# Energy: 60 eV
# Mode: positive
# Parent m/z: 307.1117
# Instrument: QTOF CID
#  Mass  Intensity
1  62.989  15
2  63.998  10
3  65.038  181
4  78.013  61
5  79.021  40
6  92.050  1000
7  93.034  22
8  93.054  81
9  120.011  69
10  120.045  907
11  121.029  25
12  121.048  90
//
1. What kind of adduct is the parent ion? [M+H]+
2. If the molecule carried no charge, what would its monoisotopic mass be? 306.1038
3. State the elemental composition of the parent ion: C15H19N2O3S+
4. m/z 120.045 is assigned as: C7H6NO+
5. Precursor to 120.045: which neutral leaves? C8H13NO2S
6. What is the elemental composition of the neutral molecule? C15H18N2O3S
7. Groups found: amide; benzene ring; alkyne
8. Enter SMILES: C#CCCCC(=O)Nc1ccc(C(=O)N=S(C)(C)=O)cc1
9. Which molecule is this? N-[dimethyl(oxo)-lambda6-sulfanylidene]-4-(hex-5-ynamido)benzamide
